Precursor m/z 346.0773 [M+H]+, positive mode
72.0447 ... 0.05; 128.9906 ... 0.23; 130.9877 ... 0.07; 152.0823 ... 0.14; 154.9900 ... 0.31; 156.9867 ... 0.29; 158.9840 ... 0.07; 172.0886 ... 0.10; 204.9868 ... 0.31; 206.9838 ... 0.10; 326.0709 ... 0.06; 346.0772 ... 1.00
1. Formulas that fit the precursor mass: C16H18Cl2FNO2 (+0.5 ppm), C14H14ClF2N3O3 (+2.5 ppm), C10H21ClN3O4PS (+6.2 ppm), C16H13FN3O3P (+6.3 ppm); 92 CHNOPSFCl formulas within 10 ppm
2. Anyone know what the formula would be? C14H14ClF2N3O3
3. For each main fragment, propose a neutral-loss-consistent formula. 204.9868 C8H4ClF2O2+, 154.9900 C7H4ClO2+, 128.9906 C6H3ClF+
4. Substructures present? amide, methoxy, benzene ring, pyrazole, aryl chloride
5. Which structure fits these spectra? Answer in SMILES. COc1c(NC(=O)c2cc(Cl)ccc2OC(F)F)c(C)nn1C
6. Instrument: Bruker timsTOF Pro 2
7. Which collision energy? 20/40/60 eV combined
8. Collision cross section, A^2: 176.1
